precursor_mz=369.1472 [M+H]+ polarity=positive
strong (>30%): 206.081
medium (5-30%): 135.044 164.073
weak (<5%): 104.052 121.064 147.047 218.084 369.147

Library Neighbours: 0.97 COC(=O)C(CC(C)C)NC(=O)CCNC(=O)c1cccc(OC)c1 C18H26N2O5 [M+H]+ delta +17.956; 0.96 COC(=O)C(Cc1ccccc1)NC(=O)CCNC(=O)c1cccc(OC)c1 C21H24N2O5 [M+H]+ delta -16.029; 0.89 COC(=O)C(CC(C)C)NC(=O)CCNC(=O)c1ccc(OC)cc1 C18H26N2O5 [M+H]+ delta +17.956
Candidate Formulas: C12H25ClN6O3S (+0.5 ppm), C17H24N2O5S (-1.8 ppm), C8H23F3N8OS2 (+3.0 ppm), C10H24N8O3S2 (-3.7 ppm), C21H24N2S2 (+5.0 ppm); 49 CHNOPSFCl formulas within 5 ppm
Formula: C17H24N2O5S
Fragments: 206.081 C11H12NO3+; 164.073 C6H14NO2S+; 135.044 C8H7O2+; 104.052 C4H10NS+
Diagnostic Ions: 135.044 = methylenedioxybenzyl or methoxybenzoyl
Smiles: COC(=O)C(CCSC)NC(=O)CCNC(=O)c1cccc(OC)c1
Instrument: Orbitrap ID-X
Collision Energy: NCE 20
